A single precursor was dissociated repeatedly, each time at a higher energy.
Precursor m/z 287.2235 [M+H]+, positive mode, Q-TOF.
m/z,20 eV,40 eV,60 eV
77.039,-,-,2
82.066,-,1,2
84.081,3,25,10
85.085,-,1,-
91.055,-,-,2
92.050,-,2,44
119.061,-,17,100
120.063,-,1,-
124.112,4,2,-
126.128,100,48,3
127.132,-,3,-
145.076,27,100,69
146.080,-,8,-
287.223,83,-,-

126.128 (C8H16N+) dominates at low energy and 119.061 (C7H7N2+) at high energy.
Q: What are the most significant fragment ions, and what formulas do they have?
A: 145.076 C9H9N2+, 126.128 C8H16N+, 119.061 C7H7N2+, 92.050 C6H6N+, 84.081 C5H10N+
Q: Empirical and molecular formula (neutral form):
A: C17H26N4
Q: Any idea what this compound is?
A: N-({8-methylimidazo[1,2-a]pyridin-2-yl}methyl)-1-(propan-2-yl)piperidin-4-amine
Q: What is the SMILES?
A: Cc1cccn2cc(CNC3CCN(C(C)C)CC3)nc12
